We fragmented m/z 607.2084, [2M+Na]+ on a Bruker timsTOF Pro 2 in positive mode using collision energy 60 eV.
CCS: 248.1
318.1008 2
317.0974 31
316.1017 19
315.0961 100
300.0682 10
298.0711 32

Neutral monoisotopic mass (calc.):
292.1091
Best-fit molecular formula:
C14H17ClN4O
Top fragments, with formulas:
298.0711 C14H14ClN3NaO+
What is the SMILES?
NC1(C(=O)Nc2n[nH]c3c(Cl)cccc23)CCCCC1
